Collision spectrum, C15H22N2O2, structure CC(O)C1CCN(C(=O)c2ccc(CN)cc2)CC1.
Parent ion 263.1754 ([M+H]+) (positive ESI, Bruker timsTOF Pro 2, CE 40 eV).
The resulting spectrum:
{134.061, 100} (C8H8NO+)|{105.034, 30} (C7H5O+)|{89.039, 29} (C7H5+)|{106.066, 25} (C7H8N+)|{116.050, 17} (C8H6N+)|{79.055, 12} (C6H7+)|{77.039, 7} (C6H5+)|{91.054, 4} (C7H7+)
